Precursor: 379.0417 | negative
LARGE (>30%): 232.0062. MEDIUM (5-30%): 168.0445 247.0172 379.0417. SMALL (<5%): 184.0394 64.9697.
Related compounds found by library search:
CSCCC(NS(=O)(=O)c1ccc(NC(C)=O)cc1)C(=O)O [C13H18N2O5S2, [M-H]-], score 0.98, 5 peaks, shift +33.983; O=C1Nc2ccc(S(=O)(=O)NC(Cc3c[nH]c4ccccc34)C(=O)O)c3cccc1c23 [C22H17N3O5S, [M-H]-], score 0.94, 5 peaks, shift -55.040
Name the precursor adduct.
[M-H]-
What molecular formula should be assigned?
C16H16N2O5S2
PRECURSOR_FORMULA:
C16H15N2O5S2-
What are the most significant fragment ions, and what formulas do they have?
247.0172 C11H7N2O3S-, 64.9697 HO2S-
Which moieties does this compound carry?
carboxylic acid; lactam; sulfonamide; thioether; benzene ring
What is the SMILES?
CSCCC(NS(=O)(=O)c1ccc2c3c(cccc13)C(=O)N2)C(=O)O
Which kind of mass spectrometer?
Orbitrap ID-X
Collision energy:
NCE 30%
